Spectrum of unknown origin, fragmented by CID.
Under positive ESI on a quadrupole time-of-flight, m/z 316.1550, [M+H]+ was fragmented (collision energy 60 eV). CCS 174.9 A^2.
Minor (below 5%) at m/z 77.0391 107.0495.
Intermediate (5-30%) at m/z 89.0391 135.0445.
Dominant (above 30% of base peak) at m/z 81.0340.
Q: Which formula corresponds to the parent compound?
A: C18H21NO4
Q: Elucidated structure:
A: O=C(c1ccc(CO)cc1)N(Cc1ccco1)CC1CCCO1
Q: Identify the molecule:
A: N-[(furan-2-yl)methyl]-4-(hydroxymethyl)-N-[(oxolan-2-yl)methyl]benzamide
